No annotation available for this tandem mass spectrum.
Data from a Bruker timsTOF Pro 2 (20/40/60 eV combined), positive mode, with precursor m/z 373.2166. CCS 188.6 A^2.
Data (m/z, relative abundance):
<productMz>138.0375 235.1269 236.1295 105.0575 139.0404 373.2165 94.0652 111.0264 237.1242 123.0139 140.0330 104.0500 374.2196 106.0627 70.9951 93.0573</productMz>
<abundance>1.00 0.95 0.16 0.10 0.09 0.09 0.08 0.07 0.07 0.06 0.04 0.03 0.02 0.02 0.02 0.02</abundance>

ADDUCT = [M+H]+
FORMULA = C19H28N6S
SMILES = Nc1ccnc(CN(C)C2CCCN(Cc3cnc(C4CC4)s3)CC2)n1
